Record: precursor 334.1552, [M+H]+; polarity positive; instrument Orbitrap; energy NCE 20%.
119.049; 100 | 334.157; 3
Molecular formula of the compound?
C20H19N3O2
Elemental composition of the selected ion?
C20H20N3O2+
Peak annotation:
119.049 C8H7O+
Proposed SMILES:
Cc1ccccc1C(=O)Nc1ccccc1Cc1nc(C2CC2)no1
